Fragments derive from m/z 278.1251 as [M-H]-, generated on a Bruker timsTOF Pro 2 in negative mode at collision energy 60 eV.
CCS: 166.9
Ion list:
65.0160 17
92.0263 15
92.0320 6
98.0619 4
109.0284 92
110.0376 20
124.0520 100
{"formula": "C12H17N5O3", "smiles": "COc1nccc(NC(=O)NC2CCCCNC2=O)n1"}
